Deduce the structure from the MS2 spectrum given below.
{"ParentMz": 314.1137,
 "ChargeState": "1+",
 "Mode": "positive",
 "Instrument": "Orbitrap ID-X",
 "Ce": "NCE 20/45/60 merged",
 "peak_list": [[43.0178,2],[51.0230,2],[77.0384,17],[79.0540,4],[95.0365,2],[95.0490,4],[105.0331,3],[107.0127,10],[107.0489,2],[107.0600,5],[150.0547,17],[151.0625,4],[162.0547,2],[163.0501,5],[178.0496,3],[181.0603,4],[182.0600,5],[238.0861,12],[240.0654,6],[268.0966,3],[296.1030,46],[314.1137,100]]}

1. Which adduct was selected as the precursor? [M+H]+
2. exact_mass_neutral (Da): 313.1063
3. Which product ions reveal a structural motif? 77.0384 = phenyl
4. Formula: C16H15N3O4
5. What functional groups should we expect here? amide; benzene ring
6. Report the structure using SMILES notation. O=C(Nc1ccc2c(c1)OCCO2)c1cc2c(nn1)CCOC2
7. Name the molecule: N-(2,3-dihydro-1,4-benzodioxin-6-yl)-5H,7H,8H-pyrano[4,3-c]pyridazine-3-carboxamide
